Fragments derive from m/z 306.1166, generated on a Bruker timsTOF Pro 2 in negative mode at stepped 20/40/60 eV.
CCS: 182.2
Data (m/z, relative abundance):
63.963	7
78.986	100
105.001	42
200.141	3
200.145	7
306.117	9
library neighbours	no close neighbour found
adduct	[M-H-H2O]-
formula	C16H23NO4S
fragments	200.145 C14H18N-; 105.001 C3H5O2S-; 78.986 CH3O2S-; 63.963 O2S-
groups	amide; sulfone; alcohol; benzene ring
name	2-(2-hydroxyethanesulfonyl)-N-[1-(5,6,7,8-tetrahydronaphthalen-2-yl)ethyl]acetamide
smiles	CC(NC(=O)CS(=O)(=O)CCO)c1ccc2c(c1)CCCC2
